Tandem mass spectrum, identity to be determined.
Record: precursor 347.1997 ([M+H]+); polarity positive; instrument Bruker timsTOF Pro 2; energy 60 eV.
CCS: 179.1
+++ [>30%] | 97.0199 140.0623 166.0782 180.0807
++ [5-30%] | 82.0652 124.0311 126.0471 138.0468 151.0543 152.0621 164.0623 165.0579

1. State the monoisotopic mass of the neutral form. 346.1917
2. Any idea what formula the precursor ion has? C17H24FN6O+
3. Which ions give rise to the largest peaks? 166.0782 C8H9FN3+, 165.0579 C7H6FN4+, 152.0621 C7H7FN3+, 140.0623 C6H7FN3+, 138.0468 C6H5FN3+, 124.0311 C5H3FN3+, 97.0199 C4H2FN2+, 82.0652 C5H8N+
4. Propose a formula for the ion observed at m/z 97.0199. C4H2FN2+
5. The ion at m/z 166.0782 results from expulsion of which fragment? C9H15N3O
6. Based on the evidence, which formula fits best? C17H23FN6O
7. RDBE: 9
8. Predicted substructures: tertiary amine; aniline nitrogen; piperazine; pyrazole; pyrimidine; aryl fluoride
9. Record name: 5-fluoro-2-(4-{[(2R,3S)-2-(1-methyl-1H-pyrazol-5-yl)oxolan-3-yl]methyl}piperazin-1-yl)pyrimidine
10. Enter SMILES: Cn1nccc1C1OCCC1CN1CCN(c2ncc(F)cn2)CC1
